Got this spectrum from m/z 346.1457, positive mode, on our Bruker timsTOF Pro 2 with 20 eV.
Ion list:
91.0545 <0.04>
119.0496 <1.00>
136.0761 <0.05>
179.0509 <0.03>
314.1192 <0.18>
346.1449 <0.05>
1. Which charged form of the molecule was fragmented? [M+H]+
2. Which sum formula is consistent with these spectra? C19H20FNO4
3. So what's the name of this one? methyl 2-[(3-fluoro-4-hydroxyphenyl)methyl]-3-[(2-methylphenyl)formamido]propanoate
4. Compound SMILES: c1cc(O)c(F)cc1CC(CNC(=O)c1ccccc1C)C(=O)OC
